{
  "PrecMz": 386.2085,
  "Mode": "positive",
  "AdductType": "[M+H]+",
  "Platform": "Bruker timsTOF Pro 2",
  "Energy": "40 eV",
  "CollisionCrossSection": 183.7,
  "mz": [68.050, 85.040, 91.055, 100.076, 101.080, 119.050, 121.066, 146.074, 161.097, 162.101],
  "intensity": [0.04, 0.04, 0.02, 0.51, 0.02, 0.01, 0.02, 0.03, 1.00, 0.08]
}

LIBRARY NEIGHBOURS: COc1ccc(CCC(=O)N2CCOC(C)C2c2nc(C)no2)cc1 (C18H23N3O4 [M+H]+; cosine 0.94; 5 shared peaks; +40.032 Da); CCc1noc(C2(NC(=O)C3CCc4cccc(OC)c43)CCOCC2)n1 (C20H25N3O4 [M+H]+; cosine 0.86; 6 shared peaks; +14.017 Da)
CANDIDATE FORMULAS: C24H26F3N (-1.3 ppm), C21H27N3O4 (+2.8 ppm), C16H28ClN7O2 (+5.0 ppm), C16H36ClN3OS2 (+6.2 ppm), C21H30ClF2NO (+7.3 ppm); 59 CHNOPSFCl formulas within 10 ppm
FORMULA: C21H27N3O4
PRECURSOR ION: C21H28N3O4+
SMILES: N1(C(=O)CC2CCCc3cc(OC)ccc32)CC(OC)CC1c1nnc(C)o1
